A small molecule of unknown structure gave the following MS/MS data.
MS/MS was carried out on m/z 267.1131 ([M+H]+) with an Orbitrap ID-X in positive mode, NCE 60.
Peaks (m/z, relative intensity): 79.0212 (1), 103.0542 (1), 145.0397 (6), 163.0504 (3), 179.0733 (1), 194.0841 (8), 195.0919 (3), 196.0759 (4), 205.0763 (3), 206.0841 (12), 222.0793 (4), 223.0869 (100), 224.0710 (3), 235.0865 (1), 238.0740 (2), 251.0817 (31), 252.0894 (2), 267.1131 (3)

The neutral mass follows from [M+H]+ as 267.1131 - 1.0073 = 266.1058 Da.
Within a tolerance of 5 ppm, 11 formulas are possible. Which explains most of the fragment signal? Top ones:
C8H16ClFN6O 0.0 ppm, 79%
C7H16FN6O2P +0.7 ppm, 99%
C16H14N2O2 +1.1 ppm, 99%
C8H15F5N2O2 +1.7 ppm, 85%
Tied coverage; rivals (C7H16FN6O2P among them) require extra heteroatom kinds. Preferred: C16H14N2O2, +1.1 ppm, RDBE 11.
Diagnostic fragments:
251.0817 C15H11N2O2+, loss of CH4
223.0869 C14H11N2O+, loss of C2H4O
222.0793 C14H10N2O+, loss of C2H5O
206.0841 C14H10N2+, loss of C2H5O2
205.0763 C14H9N2+, loss of C2H6O2
195.0919 C13H11N2+, loss of C3H4O2
194.0841 C13H10N2+, loss of C3H5O2
145.0397 C8H5N2O+, loss of C8H10O
So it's COc1cc2ncc(-c3ccccc3)nc2cc1OC, which fits C16H14N2O2.
